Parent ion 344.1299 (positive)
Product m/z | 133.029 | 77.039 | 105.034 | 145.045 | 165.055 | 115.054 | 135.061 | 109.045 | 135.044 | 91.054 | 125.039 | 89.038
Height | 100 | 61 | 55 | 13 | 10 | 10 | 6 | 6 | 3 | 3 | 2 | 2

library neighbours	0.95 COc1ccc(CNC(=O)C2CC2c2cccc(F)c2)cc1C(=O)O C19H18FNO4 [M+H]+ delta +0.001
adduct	[M+H]+
formula	C19H18FNO4
precursor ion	C19H19FNO4+
diagnostic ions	135.044 = methylenedioxybenzyl or methoxybenzoyl; 109.045 = fluorobenzyl; 105.034 = benzoyl; 91.054 = benzyl/tropylium
smiles	COc1ccc(CNC(=O)C2CC2c2ccc(F)cc2)cc1C(=O)O
instrument	Bruker timsTOF Pro 2
collision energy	60 eV
ccs	187.3
